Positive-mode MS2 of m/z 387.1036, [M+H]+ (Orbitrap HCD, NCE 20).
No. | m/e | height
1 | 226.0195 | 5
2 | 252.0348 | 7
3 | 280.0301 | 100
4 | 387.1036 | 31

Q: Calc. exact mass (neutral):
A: 386.0968
Q: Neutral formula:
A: C19H19ClN4OS
Q: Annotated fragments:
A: 280.0301 C12H11ClN3OS+; 252.0348 C11H11ClN3S+; 226.0195 C9H9ClN3S+
Q: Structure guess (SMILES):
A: Cc1ccc(NC(=O)C(C)Sc2nnc(C)n2-c2cccc(Cl)c2)cc1
